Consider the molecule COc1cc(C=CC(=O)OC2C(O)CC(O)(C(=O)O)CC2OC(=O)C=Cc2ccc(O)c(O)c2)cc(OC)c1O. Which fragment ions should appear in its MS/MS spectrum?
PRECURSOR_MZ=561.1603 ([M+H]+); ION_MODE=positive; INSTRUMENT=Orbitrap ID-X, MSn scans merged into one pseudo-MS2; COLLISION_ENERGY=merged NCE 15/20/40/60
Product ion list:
175.039 100 C10H7O3+
207.065 72 C11H11O4+
91.054 63 C7H7+
119.049 38 C8H7O+
147.044 36 C9H7O2+
65.039 24 C5H5+
89.039 15 C7H5+
76.031 8 C6H4+
149.023 6 C8H5O3+
132.021 6 C8H4O2+
104.026 5 C7H4O+
90.046 5 C7H6+
